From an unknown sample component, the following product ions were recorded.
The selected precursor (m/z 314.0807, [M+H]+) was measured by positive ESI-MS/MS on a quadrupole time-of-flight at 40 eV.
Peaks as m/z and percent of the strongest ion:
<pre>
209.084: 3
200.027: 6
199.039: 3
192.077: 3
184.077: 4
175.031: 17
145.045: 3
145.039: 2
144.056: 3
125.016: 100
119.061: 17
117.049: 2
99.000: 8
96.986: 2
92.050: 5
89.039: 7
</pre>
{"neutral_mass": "313.0730", "precursor_ion": "C15H13ClN5O+", "diagnostic_ions": "125.016 = chlorobenzyl", "formula": "C15H12ClN5O", "rdbe": "12", "smiles": "n1nncn1-c1cccc(C(=O)NCc2ccccc2Cl)c1", "name": "N-[(2-chlorophenyl)methyl]-3-(1H-1,2,3,4-tetrazol-1-yl)benzamide"}
